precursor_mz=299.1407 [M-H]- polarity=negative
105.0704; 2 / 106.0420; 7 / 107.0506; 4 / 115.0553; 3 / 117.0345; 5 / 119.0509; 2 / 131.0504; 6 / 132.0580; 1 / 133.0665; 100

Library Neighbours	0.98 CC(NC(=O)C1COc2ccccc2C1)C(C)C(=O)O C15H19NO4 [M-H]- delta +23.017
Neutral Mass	300.1474
Candidate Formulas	C12H23F3N2OS (-1.1 ppm), C17H20N2O3 (+1.9 ppm), C17H20F4 (-7.1 ppm); 32 CHNOPSFCl formulas within 10 ppm
Formula	C17H20N2O3
Precursor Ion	C17H19N2O3-
Groups	amide; benzene ring
Smiles	CCc1noc(C)c1CNC(=O)C1COc2ccccc2C1
Instrument	Bruker timsTOF Pro 2
Collision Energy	60 eV
Ccs	175.2
